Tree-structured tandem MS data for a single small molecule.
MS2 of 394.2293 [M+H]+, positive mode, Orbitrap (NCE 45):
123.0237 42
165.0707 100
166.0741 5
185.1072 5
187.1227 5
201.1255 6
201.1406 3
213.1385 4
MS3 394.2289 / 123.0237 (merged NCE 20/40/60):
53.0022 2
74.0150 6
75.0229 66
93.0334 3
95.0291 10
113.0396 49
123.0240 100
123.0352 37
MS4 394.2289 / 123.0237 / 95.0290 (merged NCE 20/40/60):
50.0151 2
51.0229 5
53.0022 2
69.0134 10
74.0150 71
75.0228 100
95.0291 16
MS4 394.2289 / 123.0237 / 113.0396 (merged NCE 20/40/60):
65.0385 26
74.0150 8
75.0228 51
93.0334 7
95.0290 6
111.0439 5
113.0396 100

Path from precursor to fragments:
C24H29FN3O+, minus C17H25N3 gives C7H4FO+, minus CO gives C6H4F+
{"formula": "C24H28FN3O", "name": "lumateperone", "smiles": "CN1CCN2c3c(cccc31)C1CN(CCCC(=O)c3ccc(F)cc3)CCC12"}
